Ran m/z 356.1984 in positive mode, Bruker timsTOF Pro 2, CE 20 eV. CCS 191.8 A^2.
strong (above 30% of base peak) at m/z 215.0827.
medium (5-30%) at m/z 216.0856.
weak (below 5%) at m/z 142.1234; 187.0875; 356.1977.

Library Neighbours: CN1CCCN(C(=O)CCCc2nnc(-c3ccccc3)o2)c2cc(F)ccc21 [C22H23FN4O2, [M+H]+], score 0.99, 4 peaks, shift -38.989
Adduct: [M+H-H2O]+
Neutral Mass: 373.2002
Candidate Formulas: C17H34ClF2NOS (-0.2 ppm), C19H32ClNO4 (-0.8 ppm), C17H28FN3O5 (+1.0 ppm), C20H27N3O4 (+4.1 ppm), C17H31ClF3NO2 (+5.8 ppm); 55 CHNOPSFCl formulas within 10 ppm
Formula: C20H27N3O4
Groups: amide; benzene ring; pyrrolidine
Smiles: O=C(c1ccccc1)N1CCCC1C(=O)NCC1CCC(C(=O)N(C)C)O1
